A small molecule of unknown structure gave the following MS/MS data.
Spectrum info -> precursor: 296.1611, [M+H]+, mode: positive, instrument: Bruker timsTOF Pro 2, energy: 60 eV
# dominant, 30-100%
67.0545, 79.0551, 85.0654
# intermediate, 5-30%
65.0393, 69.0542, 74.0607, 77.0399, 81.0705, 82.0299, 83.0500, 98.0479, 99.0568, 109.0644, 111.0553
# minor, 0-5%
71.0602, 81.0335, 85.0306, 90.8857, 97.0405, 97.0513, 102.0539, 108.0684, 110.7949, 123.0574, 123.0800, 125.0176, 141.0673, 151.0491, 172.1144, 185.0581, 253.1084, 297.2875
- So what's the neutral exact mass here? 295.1532
- Which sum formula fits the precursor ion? C14H22N3O4+
- Which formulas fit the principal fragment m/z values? 98.0479 C4H6N2O+, 85.0654 C5H9O+, 79.0551 C6H7+, 67.0545 C5H7+, 65.0393 C5H5+
- What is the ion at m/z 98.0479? C4H6N2O+
- What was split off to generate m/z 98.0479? C10H16NO3
- From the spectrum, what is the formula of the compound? C14H21N3O4
- Rings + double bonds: 6
- Which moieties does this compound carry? amide
- Deduced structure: Cc1nnc(COC2CN(C(=O)CC3CCCCO3)C2)o1
